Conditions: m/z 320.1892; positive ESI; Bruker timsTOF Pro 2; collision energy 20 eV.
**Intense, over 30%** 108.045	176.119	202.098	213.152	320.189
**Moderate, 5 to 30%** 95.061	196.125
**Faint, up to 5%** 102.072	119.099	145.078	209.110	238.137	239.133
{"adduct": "[M+H]+", "formula": "C16H22FN5O", "fragments": "238.137 C12H17FN3O+; 213.152 C10H18FN4+; 202.098 C11H12N3O+; 196.125 C10H15FN3+; 145.078 C6H10FN2O+; 108.045 C6H6NO+", "groups": "amide, tertiary amine, pyrrolidine, pyrazole", "smiles": "Cc1[nH]ccc1C(=O)NCC1CC(F)CN1Cc1ccnn1C"}
